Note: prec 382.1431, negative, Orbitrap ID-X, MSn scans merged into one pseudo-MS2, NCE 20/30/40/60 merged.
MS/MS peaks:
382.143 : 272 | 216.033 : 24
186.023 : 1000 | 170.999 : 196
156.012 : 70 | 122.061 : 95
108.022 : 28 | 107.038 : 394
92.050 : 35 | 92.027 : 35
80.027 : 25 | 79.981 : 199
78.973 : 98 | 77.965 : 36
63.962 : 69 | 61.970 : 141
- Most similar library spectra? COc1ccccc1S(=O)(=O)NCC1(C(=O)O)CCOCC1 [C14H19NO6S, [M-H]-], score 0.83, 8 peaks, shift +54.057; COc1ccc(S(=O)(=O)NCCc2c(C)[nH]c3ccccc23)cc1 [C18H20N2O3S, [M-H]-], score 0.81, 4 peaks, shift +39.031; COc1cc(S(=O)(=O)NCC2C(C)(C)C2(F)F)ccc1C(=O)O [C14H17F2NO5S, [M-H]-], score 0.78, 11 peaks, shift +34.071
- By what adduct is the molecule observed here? [M-H]-
- Chemical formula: C17H25N3O5S
- Assign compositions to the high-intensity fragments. 186.023 C7H8NO3S-, 170.999 C6H5NO3S-, 107.038 C6H5NO-, 79.981 H2NO2S-, 61.970 NOS-
- Assigned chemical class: Benzenoids > Benzene and substituted derivatives > Benzenesulfonamides
- Substance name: Veralipride
- SMILES: C=CCN1CCCC1CNC(=O)c1cc(S(N)(=O)=O)cc(OC)c1OC
